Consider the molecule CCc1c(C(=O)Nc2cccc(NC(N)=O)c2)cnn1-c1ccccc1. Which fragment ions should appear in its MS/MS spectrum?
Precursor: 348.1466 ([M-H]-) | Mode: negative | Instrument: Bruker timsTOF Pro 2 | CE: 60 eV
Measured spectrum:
strong (>30%): 92.051 107.062
medium (5-30%): 78.037 171.094
weak (<5%): 116.051
